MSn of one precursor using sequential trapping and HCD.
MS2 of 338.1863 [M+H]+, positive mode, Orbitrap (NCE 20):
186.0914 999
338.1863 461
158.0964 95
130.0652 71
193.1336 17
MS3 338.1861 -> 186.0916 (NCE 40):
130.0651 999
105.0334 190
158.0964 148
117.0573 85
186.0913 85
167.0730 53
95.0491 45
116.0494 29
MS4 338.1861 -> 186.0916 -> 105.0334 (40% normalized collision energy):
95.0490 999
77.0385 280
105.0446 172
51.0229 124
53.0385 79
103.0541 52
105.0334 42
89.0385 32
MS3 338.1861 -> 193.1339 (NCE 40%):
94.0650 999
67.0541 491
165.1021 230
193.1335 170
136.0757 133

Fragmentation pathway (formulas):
C20H24N3O2+ -(C8H12N2O)-> C12H12NO+ -(C5H7N)-> C7H5O+
C20H24N3O2+ -(C9H7NO)-> C11H17N2O+
What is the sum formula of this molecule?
C20H23N3O2
Elucidated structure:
c1(-c2ccccc2)cc(CCCN(C)C(=O)C2(C#N)CCCC2)on1
